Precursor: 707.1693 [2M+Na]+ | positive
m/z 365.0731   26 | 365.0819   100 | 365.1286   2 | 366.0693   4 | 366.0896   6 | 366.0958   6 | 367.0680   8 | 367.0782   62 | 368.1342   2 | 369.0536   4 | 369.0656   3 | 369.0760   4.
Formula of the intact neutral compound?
C16H20Cl2N2O2
Instrument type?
Bruker timsTOF Pro 2
CE:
60 eV
CCS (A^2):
254.2
